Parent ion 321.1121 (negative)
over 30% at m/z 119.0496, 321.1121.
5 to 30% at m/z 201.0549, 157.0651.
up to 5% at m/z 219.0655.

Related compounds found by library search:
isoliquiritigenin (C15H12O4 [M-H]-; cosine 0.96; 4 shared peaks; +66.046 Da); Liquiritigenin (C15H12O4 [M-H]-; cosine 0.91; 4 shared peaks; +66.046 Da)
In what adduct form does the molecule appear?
[M-H]-
What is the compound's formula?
C20H18O4
Sum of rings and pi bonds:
12
Likely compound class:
Phenylpropanoids and polyketides / Linear 1,3-diarylpropanoids
NPClassifier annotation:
Shikimates and Phenylpropanoids > Flavonoids
Connectivity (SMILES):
CC1(C)C=Cc2c(ccc(C(=O)C=Cc3ccc(O)cc3)c2O)O1
Identified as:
Isobavachromene
Detected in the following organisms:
Dorstenia poinsettifolia, Dorstenia barteri, Dorstenia mannii and others
Which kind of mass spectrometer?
Orbitrap ID-X
CE:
stepped or merged NCE 20/45/60
